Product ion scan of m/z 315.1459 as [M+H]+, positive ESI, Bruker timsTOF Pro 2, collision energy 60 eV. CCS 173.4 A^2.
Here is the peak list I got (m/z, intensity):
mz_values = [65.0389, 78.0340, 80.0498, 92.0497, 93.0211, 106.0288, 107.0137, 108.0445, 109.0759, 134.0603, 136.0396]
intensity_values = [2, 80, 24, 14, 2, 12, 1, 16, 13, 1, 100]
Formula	C16H18N4O3
Smiles	COc1ncccc1C(=O)N(C)CC(=O)Nc1cccc(C)n1
Name	2-[1-(2-methoxypyridin-3-yl)-N-methylformamido]-N-(6-methylpyridin-2-yl)acetamide
